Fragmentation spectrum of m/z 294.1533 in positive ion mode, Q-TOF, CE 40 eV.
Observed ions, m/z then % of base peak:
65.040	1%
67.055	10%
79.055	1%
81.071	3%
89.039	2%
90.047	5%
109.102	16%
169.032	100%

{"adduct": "[M+H]+", "formula": "C16H23NO2S", "smiles": "O=S(C)(=O)c1cccc(CNC2CC3CCC(C3)C2)c1"}
